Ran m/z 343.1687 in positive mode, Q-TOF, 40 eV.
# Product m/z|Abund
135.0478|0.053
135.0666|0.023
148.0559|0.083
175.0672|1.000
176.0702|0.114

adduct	[M+H]+
formula	C17H19FN6O
smiles	c1cn(-c2ccc(F)cc2)nc1CN1CC(OC)CC1c1ncn[nH]1
